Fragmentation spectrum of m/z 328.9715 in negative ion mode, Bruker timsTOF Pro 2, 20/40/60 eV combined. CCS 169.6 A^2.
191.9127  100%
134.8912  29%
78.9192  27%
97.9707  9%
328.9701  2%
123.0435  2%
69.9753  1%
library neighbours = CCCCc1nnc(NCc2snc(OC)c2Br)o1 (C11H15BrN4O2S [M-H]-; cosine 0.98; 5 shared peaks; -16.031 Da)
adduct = [M-H]-
formula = C10H11BrN4O2S
fragments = 191.9127 C4H3BrNOS-, 78.9192 Br-
diagnostic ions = 78.9192 = bromide
smiles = COc1nsc(CNc2nnc(C3CC3)o2)c1Br
name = N-[(4-bromo-3-methoxy-1,2-thiazol-5-yl)methyl]-5-cyclopropyl-1,3,4-oxadiazol-2-amine
